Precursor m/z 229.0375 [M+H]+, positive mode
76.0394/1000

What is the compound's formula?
C9H9ClN2O3
Key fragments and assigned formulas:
76.0394 C2H6NO2+
RDBE:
6
Canonical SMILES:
O=C(O)CNC(=O)Nc1cccc(Cl)c1
Which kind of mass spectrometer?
Orbitrap ID-X
Collision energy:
NCE 15
